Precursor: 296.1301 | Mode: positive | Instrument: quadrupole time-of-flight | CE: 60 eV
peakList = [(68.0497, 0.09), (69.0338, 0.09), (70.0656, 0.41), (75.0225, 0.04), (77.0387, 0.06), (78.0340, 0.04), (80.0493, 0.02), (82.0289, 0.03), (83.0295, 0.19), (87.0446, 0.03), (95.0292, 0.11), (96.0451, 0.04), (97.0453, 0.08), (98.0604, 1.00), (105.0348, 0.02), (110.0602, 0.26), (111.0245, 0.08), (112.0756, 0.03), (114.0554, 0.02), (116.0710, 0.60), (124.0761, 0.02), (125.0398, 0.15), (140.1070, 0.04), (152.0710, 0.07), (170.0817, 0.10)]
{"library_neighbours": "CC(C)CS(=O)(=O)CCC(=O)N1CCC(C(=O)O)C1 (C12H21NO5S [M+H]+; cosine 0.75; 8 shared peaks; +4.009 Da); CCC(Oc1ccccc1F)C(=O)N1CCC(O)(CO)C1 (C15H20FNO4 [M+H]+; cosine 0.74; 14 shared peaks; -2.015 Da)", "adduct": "[M+H]+", "candidate_formulas": "C15H18FNO4 (+2.8 ppm), C13H15F2N5O (-5.6 ppm), C10H19ClFN5O2 (+5.7 ppm); 26 CHNOPSFCl formulas within 10 ppm", "formula": "C15H18FNO4", "smiles": "CCC(Oc1ccccc1F)C(=O)N1CCC(C(=O)O)C1"}
